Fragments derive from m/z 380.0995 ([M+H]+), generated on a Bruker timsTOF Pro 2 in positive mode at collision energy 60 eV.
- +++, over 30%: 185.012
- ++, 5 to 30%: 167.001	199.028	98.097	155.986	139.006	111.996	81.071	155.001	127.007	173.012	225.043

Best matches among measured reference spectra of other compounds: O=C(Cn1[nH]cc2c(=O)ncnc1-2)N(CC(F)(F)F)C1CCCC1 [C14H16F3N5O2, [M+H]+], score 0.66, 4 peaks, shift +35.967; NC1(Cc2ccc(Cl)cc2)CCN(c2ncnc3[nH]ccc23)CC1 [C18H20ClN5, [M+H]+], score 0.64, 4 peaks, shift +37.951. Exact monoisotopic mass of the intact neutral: 379.0911. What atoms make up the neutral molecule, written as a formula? C15H17ClF3N3O3. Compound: 5-chloro-6-{3-[(3,3,3-trifluoropropanamido)methyl]piperidin-1-yl}pyridine-3-carboxylic acid. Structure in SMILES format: O=C(CC(F)(F)F)NCC1CCCN(c2ncc(C(=O)O)cc2Cl)C1.
